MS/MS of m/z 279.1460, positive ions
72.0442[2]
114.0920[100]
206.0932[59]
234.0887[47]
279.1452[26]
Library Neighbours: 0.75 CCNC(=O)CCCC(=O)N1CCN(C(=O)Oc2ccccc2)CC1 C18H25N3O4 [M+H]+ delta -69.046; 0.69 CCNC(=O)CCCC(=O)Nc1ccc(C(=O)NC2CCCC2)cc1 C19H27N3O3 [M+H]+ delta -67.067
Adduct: [M+H]+
Formula: C13H18N4O3
Fragments: 234.0887 C11H12N3O3+; 206.0932 C10H12N3O2+; 114.0920 C6H12NO+
Groups: amide, nitrile, pyrimidine
Smiles: CCn1cc(C#N)c(=O)n(CCCC(=O)N(C)C)c1=O
Instrument: Bruker timsTOF Pro 2
Collision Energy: 20 eV
Ccs: 166.2
